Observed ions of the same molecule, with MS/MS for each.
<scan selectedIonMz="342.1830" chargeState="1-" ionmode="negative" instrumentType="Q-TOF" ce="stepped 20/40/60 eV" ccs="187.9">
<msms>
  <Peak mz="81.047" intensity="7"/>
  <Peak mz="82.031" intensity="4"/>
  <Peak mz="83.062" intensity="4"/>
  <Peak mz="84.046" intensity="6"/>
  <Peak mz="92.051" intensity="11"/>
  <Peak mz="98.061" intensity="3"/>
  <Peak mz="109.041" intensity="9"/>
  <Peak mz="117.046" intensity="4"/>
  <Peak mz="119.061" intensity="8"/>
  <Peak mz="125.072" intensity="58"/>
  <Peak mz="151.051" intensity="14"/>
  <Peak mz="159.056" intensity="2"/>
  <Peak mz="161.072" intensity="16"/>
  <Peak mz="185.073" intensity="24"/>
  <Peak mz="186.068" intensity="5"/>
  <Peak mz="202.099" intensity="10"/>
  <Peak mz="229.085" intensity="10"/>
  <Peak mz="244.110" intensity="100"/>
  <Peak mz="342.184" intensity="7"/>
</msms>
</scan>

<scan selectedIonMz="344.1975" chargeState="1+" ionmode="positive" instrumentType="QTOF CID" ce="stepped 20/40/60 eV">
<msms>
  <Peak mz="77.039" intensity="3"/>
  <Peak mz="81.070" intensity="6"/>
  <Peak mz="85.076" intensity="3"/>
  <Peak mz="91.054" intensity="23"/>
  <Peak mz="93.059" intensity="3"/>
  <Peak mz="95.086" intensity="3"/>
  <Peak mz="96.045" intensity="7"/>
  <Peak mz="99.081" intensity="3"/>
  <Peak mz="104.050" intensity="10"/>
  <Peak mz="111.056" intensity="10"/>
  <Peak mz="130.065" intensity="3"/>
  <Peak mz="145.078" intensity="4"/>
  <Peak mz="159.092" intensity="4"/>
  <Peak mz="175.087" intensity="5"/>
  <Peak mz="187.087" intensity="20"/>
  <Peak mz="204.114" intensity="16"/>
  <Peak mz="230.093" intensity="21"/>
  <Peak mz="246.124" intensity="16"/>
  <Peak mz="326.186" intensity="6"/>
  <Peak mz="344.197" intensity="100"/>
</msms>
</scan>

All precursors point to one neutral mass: 343.1903 from 342.1830 as [M-H]-, 343.1902 from 344.1975 as [M+H]+.
Which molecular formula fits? C19H25N3O3
Annotate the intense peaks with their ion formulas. from the [M+H]+ precursor, 246.124 C13H16N3O2+, 230.093 C12H12N3O2+, 204.114 C11H14N3O+, 187.087 C11H11N2O+, 111.056 C5H7N2O+
SMILES: C1(O)(CC(=O)NCc2cc(=O)n(-c3ccccc3)n2C)CCCCC1
